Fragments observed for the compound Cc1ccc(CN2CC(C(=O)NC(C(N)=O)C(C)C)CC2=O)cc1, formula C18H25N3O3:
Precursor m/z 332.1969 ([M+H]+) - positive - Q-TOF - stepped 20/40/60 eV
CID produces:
high, 30-100%	287.176 [C17H23N2O2+], 105.070 [C8H9+]
mid, 5-30%	315.172 [C18H23N2O3+]
low, 0-5%	195.113 [C10H15N2O2+], 103.055 [C8H7+], 79.055 [C6H7+], 77.039 [C6H5+]
Collision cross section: 182.8
